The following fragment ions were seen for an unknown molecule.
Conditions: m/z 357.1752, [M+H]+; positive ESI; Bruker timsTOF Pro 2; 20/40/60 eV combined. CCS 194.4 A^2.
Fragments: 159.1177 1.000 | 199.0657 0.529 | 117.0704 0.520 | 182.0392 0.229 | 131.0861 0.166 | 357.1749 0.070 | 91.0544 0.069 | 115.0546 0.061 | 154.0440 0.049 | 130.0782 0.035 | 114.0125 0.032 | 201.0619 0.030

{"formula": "C19H24N4OS", "smiles": "C1CCc2cc(C(C)NC(=O)CSc3nncn3C3CC3)ccc2C1"}
